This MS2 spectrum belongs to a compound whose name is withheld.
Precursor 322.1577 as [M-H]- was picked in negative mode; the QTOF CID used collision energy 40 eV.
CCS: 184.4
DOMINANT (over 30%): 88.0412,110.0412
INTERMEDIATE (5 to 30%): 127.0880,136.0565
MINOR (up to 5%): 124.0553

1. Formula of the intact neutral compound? C16H22FN3O3
2. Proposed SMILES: CC(NC(=O)C(C)N1CCN(c2ccc(F)cc2)CC1)C(=O)O
